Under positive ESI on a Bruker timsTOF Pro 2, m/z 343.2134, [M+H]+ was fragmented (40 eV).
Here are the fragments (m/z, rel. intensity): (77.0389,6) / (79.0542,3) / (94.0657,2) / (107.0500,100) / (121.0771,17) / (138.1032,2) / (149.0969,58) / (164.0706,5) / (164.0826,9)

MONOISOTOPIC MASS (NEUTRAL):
342.2056
Elemental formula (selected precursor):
C19H27N4O2+
Major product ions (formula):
149.0969 C10H13O+; 121.0771 C7H9N2+; 107.0500 C7H7O+
Write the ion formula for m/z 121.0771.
C7H9N2+
Q: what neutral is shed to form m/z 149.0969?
C9H14N4O
Key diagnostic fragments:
77.0389 = phenyl
Which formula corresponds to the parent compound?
C19H26N4O2
rdbe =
9
Which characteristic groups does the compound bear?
urea, benzene ring, pyrazole
Molecular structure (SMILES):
c12[nH]ncc1CC(NC(=O)N(C)Cc1cccc(OC(C)C)c1)CC2
Molecule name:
1-methyl-1-{[3-(propan-2-yloxy)phenyl]methyl}-3-(4,5,6,7-tetrahydro-1H-indazol-5-yl)urea
